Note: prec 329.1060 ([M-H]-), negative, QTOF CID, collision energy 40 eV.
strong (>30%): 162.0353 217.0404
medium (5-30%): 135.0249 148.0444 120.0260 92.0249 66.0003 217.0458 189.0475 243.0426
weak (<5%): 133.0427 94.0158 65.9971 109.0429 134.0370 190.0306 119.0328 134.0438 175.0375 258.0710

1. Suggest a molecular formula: C16H15FN4O3
2. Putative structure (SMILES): C(Cc1noc(Cc2coc(-c3ccc(F)cc3)n2)n1)NC(C)=O
